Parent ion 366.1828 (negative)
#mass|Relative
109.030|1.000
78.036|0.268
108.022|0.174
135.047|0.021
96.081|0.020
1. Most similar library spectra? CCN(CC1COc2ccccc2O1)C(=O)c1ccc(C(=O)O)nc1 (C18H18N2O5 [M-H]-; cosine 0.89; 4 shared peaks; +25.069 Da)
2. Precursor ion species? [M-H]-
3. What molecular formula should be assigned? C21H25N3O3
4. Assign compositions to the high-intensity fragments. 109.030 C6H5O2-, 78.036 C5H4N-
5. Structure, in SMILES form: O=C(NCC1COc2ccccc2O1)N1CCCCCC1c1ccncc1
6. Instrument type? Bruker timsTOF Pro 2
7. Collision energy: 40 eV
8. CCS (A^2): 194.9
